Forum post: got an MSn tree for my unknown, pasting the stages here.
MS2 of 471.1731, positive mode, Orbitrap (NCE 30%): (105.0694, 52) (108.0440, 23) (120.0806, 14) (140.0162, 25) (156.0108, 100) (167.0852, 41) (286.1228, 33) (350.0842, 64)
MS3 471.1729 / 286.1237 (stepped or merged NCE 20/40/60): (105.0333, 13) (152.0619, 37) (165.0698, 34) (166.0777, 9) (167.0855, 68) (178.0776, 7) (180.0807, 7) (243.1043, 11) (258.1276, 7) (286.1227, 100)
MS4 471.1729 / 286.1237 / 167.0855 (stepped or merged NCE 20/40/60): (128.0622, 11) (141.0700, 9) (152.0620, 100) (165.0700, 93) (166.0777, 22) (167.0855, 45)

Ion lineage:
C28H27N2O3S+, minus C8H11NO2S gives C20H16NO+, minus C7H5NO gives C13H11+
Which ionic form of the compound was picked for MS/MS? [M+H]+. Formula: C28H26N2O3S. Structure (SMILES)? O=C(Nc1ccc(S(=O)(=O)NCCc2ccccc2)cc1)C(c1ccccc1)c1ccccc1. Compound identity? 2,2-diphenyl-N-(4-{[(2-phenylethyl)amino]sulfonyl}phenyl)acetamide.
